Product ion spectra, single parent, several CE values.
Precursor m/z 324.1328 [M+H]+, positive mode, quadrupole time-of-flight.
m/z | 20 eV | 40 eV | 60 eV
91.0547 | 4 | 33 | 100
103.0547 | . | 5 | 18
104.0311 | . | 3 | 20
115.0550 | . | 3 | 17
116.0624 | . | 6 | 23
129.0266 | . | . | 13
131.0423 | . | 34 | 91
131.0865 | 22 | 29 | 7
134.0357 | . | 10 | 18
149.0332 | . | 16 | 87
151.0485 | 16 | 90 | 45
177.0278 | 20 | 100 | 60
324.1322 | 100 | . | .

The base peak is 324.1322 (C16H17F3N3O+) when the collision energy is low and 91.0547 (C7H7+) when it is high.
{"fragments": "177.0278 C6H4F3N2O+; 151.0485 C5H6F3N2+; 149.0332 C5H4F3N2+; 134.0357 C6H4N3O+; 103.0547 C8H7+; 91.0547 C7H7+", "formula": "C16H16F3N3O", "name": "1-methyl-N-[(1-phenylcyclopropyl)methyl]-4-(trifluoromethyl)-1H-pyrazole-5-carboxamide", "smiles": "Cn1ncc(C(F)(F)F)c1C(=O)NCC1(c2ccccc2)CC1"}
